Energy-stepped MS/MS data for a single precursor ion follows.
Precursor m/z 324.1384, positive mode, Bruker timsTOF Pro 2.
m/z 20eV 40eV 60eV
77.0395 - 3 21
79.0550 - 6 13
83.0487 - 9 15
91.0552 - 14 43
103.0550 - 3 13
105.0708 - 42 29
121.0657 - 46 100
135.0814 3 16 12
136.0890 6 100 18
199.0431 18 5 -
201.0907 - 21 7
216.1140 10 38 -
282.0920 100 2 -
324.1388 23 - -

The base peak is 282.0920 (C12H16N3O3S+) when the collision energy is low and 121.0657 (C8H9O+) when it is high.
Adduct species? [M+H]+. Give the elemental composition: C15H21N3O3S. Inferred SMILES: COc1ccc(S(=O)(=O)Nc2ccnn2C(C)C)c(C)c1C. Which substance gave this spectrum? 4-methoxy-2,3-dimethyl-N-[1-(propan-2-yl)-1H-pyrazol-5-yl]benzene-1-sulfonamide.
